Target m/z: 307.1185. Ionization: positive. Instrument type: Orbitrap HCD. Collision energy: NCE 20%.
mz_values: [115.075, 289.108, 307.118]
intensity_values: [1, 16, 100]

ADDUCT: [M+H]+
NEUTRAL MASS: 306.1117
FORMULA: C17H14N4O2
PRECURSOR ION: C17H15N4O2+
FRAGMENTS: 289.108 C17H13N4O+
NEUTRAL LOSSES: H2O (water) to 289.108
SMILES: Cc1ccc(C(=O)O)cc1Nc1nccc(-c2cccnc2)n1
